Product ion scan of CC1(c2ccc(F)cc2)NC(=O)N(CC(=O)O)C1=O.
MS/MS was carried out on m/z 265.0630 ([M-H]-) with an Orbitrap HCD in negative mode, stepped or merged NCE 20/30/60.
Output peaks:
40.0188 39
41.9980 121
84.0087 50
95.0296 150
98.0117 46
136.0564 39
149.0273 23
162.0358 20
164.0513 156
191.0252 110
193.0781 41
206.0492 999
207.0571 118
221.0725 619
265.0619 773
